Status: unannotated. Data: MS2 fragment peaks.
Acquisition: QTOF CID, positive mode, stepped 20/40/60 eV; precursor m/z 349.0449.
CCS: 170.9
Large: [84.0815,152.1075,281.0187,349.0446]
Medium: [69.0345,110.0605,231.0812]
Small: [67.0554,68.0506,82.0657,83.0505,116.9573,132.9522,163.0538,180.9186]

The [M+H]+ assignment implies a neutral mass of 349.0449 - 1.0073 = 348.0376 Da.
Formula: C13H17ClN2O3S2, +2.0 ppm, RDBE 6 (one of 142 candidates at 10 ppm).
Sub-formulas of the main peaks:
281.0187 C9H14ClN2O2S2+, loss of C4H4O
231.0812 C9H15N2O3S+, loss of C4H3ClS
152.1075 C9H14NO+, loss of C4H4ClNO2S2
110.0605 C6H8NO+, loss of C7H10ClNO2S2
84.0815 C5H10N+, loss of C8H8ClNO3S2; tetrahydropyridinium (piperidine type)
69.0345 C4H5O+, loss of C9H13ClN2O2S2
Bond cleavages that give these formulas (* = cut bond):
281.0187 *N1CCC(NS(=O)(=O)c2sccc2Cl)CC1
231.0812 *S(=O)(=O)NC1CCN(C(=O)C2CC2)CC1
152.1075 *C1CCN(C(=O)C2CC2)CC1
84.0815 *C1CCN(*)CC1
Solution: 3-chloro-N-(1-cyclopropanecarbonylpiperidin-4-yl)thiophene-2-sulfonamide (C13H17ClN2O3S2), SMILES O=C(C1CC1)N1CCC(NS(=O)(=O)c2sccc2Cl)CC1.
